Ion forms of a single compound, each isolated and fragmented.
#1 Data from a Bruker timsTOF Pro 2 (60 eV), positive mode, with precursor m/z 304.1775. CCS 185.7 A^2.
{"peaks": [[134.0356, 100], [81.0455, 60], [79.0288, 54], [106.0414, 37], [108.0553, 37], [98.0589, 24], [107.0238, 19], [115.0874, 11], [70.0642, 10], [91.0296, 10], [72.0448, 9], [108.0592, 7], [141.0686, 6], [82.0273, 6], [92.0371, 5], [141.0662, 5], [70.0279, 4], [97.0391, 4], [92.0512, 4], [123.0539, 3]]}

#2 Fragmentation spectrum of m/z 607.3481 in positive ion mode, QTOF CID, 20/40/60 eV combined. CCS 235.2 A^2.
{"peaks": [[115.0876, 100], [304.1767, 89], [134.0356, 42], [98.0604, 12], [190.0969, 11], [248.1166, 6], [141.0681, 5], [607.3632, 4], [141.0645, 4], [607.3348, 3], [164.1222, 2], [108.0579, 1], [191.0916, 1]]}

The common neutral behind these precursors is 303.1702 from 304.1775 as [M+H]+; 303.1704 from 607.3481 as [2M+H]+.
{"formula": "C15H21N5O2", "fragments": "from the [2M+H]+ precursor, 304.1767 C15H22N5O2+; 190.0969 C10H12N3O+; 134.0356 C6H4N3O+; 115.0876 C5H11N2O+; 98.0604 C5H8NO+", "smiles": "CC(C)(C)n1cc(C#N)cc1NC(=O)NCC1CCC(=O)N1"}
